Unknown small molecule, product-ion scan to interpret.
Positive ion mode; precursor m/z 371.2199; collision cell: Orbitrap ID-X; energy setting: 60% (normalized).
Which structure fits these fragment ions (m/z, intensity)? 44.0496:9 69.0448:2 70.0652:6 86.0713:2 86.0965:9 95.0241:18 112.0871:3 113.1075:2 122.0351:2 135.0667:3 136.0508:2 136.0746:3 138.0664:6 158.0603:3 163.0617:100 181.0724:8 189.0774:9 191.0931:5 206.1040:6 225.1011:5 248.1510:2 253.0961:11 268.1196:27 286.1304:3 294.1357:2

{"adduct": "[M+H]+", "formula": "C19H26N6O2", "smiles": "COc1ccc(NC(=O)c2cnc(N3CCN(C(C)C)CC3)nc2N)cc1", "name": "4-amino-N-(4-methoxyphenyl)-2-[4-(propan-2-yl)piperazin-1-yl]pyrimidine-5-carboxamide"}
